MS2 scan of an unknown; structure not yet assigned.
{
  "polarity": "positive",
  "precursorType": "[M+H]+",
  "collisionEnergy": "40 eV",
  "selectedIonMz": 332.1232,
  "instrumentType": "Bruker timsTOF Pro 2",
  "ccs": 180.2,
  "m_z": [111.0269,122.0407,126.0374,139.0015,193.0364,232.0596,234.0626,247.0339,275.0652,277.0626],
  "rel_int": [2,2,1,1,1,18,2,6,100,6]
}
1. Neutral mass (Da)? 331.1155
2. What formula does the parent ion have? C17H19FN3OS+
3. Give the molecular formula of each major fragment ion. 275.0652 C14H12FN2OS+; 247.0339 C12H8FN2OS+; 232.0596 C13H11FNS+
4. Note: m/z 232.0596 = C13H11FNS+
5. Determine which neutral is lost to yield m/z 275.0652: C3H7N
6. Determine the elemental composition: C17H18FN3OS
7. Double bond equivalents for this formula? 10
8. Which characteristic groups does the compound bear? urea; benzene ring; thiazole; aryl fluoride
9. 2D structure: O=C(NC1CCCc2nc(-c3ccc(F)cc3)sc21)N1CCC1
10. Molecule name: N-[2-(4-fluorophenyl)-4,5,6,7-tetrahydro-1,3-benzothiazol-7-yl]azetidine-1-carboxamide
